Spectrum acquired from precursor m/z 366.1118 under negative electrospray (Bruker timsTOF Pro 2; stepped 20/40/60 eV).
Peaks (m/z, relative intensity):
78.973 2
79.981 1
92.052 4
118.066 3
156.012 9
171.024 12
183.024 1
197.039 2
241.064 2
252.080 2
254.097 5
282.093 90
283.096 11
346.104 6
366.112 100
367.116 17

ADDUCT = [M-H]-
NEUTRAL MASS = 367.1177
PRECURSOR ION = C14H19F3N3O3S-
FRAGMENTS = 346.104 C14H18F2N3O3S-, 282.093 C12H16N3O3S-, 254.097 C11H16N3O2S-, 171.024 C6H7N2O2S-, 156.012 C6H6NO2S-
NEUTRAL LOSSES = FH (hydrogen fluoride) to 346.104
FORMULA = C14H20F3N3O3S
RDBE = 5
GROUPS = alcohol, tertiary amine, aniline nitrogen, sulfonamide, benzene ring, piperazine, trifluoromethyl
SMILES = NS(=O)(=O)c1ccccc1N1CCN(CC(O)CC(F)(F)F)CC1
